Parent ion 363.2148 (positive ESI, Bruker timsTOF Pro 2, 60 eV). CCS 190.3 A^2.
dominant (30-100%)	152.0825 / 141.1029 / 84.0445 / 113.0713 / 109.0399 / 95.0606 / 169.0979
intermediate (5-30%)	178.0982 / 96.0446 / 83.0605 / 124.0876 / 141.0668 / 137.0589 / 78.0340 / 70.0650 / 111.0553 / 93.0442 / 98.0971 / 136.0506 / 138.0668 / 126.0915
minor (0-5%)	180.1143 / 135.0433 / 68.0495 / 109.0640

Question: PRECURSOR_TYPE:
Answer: [M+H]+
Question: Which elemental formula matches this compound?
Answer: C17H26N6O3
Question: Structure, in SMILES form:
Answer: COc1ccnc(N2CCN(CCCN3C(=O)NC(C)(C)C3=O)CC2)n1
Question: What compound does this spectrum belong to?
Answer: 3-{3-[4-(4-methoxypyrimidin-2-yl)piperazin-1-yl]propyl}-5,5-dimethylimidazolidine-2,4-dione
